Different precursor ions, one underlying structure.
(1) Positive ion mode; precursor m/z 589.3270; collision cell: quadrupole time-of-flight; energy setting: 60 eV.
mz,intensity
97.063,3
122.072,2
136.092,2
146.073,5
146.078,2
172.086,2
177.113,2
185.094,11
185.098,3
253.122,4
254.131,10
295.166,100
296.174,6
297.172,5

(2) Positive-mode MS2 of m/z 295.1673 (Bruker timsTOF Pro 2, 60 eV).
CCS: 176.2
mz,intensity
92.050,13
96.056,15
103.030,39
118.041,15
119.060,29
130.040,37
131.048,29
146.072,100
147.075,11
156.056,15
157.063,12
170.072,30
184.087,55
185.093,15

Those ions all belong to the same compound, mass 294.1599 from 589.3270 as [2M+H]+; 294.1600 from 295.1673 as [M+H]+.
1. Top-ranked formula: C16H18N6
2. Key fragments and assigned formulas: from the [M+H]+ precursor, 184.087 C11H10N3+, 170.072 C10H8N3+, 146.072 C8H8N3+, 130.040 C7H4N3+, 103.030 C6H3N2+
3. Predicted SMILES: N#Cc1ccc(N2CCCC(c3nncn3C3CC3)C2)cn1
4. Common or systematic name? 5-[3-(4-cyclopropyl-4H-1,2,4-triazol-3-yl)piperidin-1-yl]pyridine-2-carbonitrile
